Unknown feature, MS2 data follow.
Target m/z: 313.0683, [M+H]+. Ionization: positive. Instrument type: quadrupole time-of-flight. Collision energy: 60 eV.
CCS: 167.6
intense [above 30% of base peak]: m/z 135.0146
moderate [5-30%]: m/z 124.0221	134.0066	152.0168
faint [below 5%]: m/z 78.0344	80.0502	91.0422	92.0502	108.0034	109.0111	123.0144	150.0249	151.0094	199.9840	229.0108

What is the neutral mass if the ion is [M+H]+? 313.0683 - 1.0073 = 312.0610 Da.
Of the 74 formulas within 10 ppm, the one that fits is C13H16N2O3S2 (+2.5 ppm, RDBE 7).
Assigned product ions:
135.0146 C7H5NS+, loss of C6H12NO3S
134.0066 C7H4NS+, loss of C6H13NO3S
Which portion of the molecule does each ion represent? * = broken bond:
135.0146 *c1cnc2ccsc2c1
134.0066 *c1cnc2ccsc2c1
We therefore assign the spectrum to CN(C1(CO)CCC1)S(=O)(=O)c1cnc2ccsc2c1, a compound of formula C13H16N2O3S2.
